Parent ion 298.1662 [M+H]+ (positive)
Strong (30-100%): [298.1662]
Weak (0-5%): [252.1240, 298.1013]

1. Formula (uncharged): C16H19N5O
2. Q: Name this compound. N-{[2-(ethoxymethyl)phenyl]methyl}-2-methyl-[1,2,4]triazolo[1,5-b]pyridazin-6-amine
3. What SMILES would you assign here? CCOCc1ccccc1CNc1ccc2nc(C)nn2n1
4. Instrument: Orbitrap ID-X
5. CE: NCE 15
